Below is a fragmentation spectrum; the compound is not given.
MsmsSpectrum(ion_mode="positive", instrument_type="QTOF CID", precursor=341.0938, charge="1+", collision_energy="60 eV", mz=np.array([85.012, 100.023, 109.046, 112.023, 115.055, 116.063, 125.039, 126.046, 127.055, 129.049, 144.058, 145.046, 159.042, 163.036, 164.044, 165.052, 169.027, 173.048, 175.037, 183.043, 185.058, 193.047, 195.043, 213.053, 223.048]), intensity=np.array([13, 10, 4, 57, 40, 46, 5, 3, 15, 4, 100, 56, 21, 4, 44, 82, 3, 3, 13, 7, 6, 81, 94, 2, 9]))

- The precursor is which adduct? [M+H]+
- What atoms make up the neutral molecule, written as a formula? C16H15F3N2OS
- Moieties: amide; benzene ring; thiazole; trifluoromethyl
- Structure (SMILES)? O=C(NCCc1cscn1)C1CC1c1cccc(C(F)(F)F)c1
